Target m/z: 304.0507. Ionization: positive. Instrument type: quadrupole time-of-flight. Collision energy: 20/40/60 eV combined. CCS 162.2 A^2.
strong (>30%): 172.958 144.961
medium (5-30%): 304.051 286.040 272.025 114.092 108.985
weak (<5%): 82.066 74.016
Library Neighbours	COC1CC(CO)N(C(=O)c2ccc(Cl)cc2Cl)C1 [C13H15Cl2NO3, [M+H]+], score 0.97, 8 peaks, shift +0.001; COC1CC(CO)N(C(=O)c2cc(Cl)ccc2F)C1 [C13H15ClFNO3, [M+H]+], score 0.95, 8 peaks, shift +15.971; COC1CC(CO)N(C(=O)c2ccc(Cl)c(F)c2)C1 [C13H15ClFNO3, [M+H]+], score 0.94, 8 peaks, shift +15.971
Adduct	[M+H]+
Neutral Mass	303.0429
Candidate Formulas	C12H6F5N3O (+1.1 ppm), C13H15Cl2NO3 (+1.7 ppm), C12H15ClNO4P (+2.3 ppm), C15H5F4N3 (+4.8 ppm), C12H9F4N3S (-6.3 ppm); 57 CHNOPSFCl formulas within 10 ppm
Formula	C13H15Cl2NO3
Smiles	COC1CC(CO)N(C(=O)c2cc(Cl)ccc2Cl)C1
